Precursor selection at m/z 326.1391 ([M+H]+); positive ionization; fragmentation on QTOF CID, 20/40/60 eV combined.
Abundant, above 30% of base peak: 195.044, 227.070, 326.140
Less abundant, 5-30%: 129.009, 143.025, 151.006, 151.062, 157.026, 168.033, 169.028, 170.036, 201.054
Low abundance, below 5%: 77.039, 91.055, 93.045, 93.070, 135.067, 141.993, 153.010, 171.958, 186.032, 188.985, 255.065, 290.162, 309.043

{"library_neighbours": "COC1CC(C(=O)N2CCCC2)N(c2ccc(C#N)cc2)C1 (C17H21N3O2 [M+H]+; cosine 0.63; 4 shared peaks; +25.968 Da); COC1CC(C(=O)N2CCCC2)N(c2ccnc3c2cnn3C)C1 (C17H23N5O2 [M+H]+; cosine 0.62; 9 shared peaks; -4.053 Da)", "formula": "C14H20ClN5O2", "smiles": "COC1CC(C(=O)N2CCCC2)N(c2ncnc(N)c2Cl)C1"}
